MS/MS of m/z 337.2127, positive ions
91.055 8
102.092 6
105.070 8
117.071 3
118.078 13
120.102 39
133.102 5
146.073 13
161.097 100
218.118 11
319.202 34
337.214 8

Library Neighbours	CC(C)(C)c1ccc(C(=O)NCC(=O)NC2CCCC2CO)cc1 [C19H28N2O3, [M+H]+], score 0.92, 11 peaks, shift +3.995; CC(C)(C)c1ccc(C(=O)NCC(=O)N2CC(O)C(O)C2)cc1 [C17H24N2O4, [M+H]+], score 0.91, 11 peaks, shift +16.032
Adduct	[M+H]+
Formula	C18H28N2O4
Fragments	319.202 C18H27N2O3+, 161.097 C11H13O+, 120.102 C5H14NO2+
Smiles	CC(CO)(CO)CNC(=O)CNC(=O)c1ccc(C(C)(C)C)cc1
Name	2-[(4-tert-butylphenyl)formamido]-N-[3-hydroxy-2-(hydroxymethyl)-2-methylpropyl]acetamide
Instrument	Bruker timsTOF Pro 2
Collision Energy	20/40/60 eV combined
Ccs	193.4
